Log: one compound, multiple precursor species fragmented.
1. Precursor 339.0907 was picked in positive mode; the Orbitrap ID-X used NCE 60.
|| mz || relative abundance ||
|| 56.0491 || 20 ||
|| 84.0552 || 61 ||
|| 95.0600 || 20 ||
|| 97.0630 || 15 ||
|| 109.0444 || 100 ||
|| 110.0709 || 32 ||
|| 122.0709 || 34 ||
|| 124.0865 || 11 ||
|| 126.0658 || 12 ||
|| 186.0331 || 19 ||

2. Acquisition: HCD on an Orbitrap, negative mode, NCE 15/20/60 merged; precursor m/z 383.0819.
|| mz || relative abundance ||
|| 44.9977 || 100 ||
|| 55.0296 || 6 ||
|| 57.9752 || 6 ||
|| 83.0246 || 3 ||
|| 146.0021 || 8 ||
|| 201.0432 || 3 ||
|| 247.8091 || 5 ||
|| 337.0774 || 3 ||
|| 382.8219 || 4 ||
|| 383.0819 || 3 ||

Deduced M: 338.0834 from 339.0907 as [M+H]+, 338.0837 from 383.0819 as [M+HCOO]-.
Best-fit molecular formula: C14H15FN4O3S. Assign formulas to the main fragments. from the [M+H]+ precursor, 186.0331 C6H8N3O2S+, 109.0444 C7H6F+, 84.0552 C3H6N3+, 56.0491 C3H6N+. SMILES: Cn1cnnc1S(=O)(=O)C1CN(C(=O)Cc2ccc(F)cc2)C1.
